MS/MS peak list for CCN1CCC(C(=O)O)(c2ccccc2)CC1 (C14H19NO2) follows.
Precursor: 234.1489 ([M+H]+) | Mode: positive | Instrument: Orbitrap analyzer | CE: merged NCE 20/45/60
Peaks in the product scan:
56.049,0.05; 58.065,0.12; 70.065,0.03; 84.081,0.14; 91.054,0.08; 103.054,0.06; 112.112,0.04; 131.085,0.04; 174.128,0.06; 188.143,0.14; 190.159,0.05; 234.148,1.00
